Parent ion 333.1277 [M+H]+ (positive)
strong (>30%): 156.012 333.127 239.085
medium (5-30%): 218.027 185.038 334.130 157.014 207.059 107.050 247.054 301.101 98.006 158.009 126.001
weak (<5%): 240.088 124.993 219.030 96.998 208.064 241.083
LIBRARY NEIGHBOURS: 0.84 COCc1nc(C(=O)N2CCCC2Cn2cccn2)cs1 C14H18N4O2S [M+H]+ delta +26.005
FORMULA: C17H20N2O3S
FRAGMENTS: 301.101 C16H17N2O2S+, 239.085 C11H15N2O2S+, 207.059 C10H11N2OS+, 156.012 C6H6NO2S+, 126.001 C5H4NOS+, 124.993 C5H3NOS+, 107.050 C7H7O+, 98.006 C4H4NS+
NEUTRAL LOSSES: CH4O (methanol) to 301.101
GROUPS: amide; methoxy; benzene ring; piperidine; thiazole
SMILES: COCc1nc(C(=O)N2CCC(Oc3ccccc3)CC2)cs1
INSTRUMENT: Bruker timsTOF Pro 2
COLLISION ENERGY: stepped 20/40/60 eV
CCS: 181.2
